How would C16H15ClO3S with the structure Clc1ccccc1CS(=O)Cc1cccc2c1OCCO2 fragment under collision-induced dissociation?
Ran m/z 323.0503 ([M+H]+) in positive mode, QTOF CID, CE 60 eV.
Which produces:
77.039 730
78.046 86
91.055 496
95.050 91
103.055 594
105.034 780
121.066 216
123.045 254
131.050 187
149.061 999
